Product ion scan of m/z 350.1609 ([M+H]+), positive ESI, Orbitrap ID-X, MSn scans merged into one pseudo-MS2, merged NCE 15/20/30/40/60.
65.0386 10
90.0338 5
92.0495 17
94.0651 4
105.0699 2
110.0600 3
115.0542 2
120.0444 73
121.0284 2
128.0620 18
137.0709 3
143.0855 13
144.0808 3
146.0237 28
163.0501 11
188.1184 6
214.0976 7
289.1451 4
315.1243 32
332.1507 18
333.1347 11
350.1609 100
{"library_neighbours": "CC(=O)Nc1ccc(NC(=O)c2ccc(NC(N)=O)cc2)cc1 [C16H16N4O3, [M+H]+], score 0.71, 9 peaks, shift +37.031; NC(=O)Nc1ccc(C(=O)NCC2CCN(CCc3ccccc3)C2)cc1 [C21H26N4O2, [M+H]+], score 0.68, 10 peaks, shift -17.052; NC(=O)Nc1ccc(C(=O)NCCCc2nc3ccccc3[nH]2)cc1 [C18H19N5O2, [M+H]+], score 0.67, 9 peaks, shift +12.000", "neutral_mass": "349.1539", "formula": "C19H19N5O2", "fragments": "315.1243 C19H15N4O+, 146.0237 C8H4NO2+, 120.0444 C7H6NO+", "smiles": "Cc1cc(C)cc(-c2cc(NC(=O)c3ccc(NC(N)=O)cc3)n[nH]2)c1"}
